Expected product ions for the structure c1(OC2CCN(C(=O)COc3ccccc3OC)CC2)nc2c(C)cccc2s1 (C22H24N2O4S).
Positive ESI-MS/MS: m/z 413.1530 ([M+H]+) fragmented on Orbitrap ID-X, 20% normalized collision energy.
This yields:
    84.081/113 (C5H10N+)
    96.081/27 (C6H10N+)
    124.076/41 (C7H10NO+)
    125.060/74 (C7H9O2+)
    137.060/71 (C8H9O2+)
    194.081/131 (C10H12NO3+)
    220.133/28 (C13H18NO2+)
    248.128/1000 (C14H18NO3+)
